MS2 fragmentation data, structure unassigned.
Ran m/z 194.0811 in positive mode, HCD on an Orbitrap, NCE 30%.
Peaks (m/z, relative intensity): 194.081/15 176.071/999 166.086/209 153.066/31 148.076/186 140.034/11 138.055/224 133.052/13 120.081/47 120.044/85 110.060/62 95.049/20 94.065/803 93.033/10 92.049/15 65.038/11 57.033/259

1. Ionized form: [M+H]+
2. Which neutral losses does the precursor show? H2O (water) to 176.071, CO (carbon monoxide) to 166.086
3. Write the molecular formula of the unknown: C10H11NO3
4. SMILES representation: N(C(=O)CC)c1cccc(C(=O)O)c1
